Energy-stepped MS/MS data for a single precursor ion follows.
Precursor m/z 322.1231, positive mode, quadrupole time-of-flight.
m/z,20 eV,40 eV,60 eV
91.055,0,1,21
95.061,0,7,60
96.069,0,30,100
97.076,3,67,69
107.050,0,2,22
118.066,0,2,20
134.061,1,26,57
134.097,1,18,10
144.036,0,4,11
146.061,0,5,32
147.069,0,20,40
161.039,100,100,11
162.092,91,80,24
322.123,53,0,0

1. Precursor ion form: [M+H]+
2. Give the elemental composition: C15H19N3O3S
3. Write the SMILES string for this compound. c1(C)n[nH]c(C)c1S(=O)(=O)N1CC(C)Oc2cc(C)ccc21
